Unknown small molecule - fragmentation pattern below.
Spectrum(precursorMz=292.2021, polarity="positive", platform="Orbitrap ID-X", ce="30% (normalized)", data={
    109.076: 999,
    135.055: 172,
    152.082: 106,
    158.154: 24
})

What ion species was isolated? [M+H]+. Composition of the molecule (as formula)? C16H25N3O2. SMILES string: Cc1cnccc1NC(=O)NC(C)(CO)C1CCCCC1.
